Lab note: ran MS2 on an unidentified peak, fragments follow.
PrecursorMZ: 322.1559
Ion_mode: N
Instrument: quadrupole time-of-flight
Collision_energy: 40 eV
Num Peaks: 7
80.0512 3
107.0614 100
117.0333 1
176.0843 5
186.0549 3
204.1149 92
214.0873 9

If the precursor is [M-H]-, then M = 322.1559 + 1.0073 = 323.1632 Da.
formula_candidates=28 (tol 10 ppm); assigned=C19H21N3O2; error=-0.6 ppm; rdbe=11
Explained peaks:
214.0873 C13H12NO2-, loss of C6H8N2
204.1149 C11H14N3O-, loss of C8H6O
186.0549 C11H8NO2-, loss of C8H12N2
176.0843 C9H10N3O-, loss of C10H10O
107.0614 C6H7N2-, loss of C13H13NO2
Proposed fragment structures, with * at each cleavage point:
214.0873 *C(=O)C1CCCN1C(=O)Cc1ccccc1
204.1149 *N1CCCC1C(=O)Nc1cc(C)ccn1
107.0614 *Nc1cc(C)ccn1
Compound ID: N-(4-methylpyridin-2-yl)-1-(2-phenylacetyl)pyrrolidine-2-carboxamide; molecular formula C19H21N3O2; SMILES Cc1ccnc(NC(=O)C2CCCN2C(=O)Cc2ccccc2)c1
This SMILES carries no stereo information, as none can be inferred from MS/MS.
